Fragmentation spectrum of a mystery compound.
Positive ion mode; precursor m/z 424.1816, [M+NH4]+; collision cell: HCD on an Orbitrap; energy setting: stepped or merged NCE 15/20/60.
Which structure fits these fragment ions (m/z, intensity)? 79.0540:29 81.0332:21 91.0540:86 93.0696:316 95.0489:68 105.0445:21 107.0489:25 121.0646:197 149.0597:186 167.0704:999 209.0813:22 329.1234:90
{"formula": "C17H26O11", "class": "Prenol lipids / Terpene glycosides", "smiles": "O(C(C)=O)C1(C)CC(O)C2(O)C=COC(OC3OC(CO)C(O)C(O)C3O)C12", "name": "8-O-Acetylharpagide", "reported_from": "Ajuga decumbens, Ajuga reptans, Scrophularia scorodonia, Ajuga taiwanensis and 45 more"}
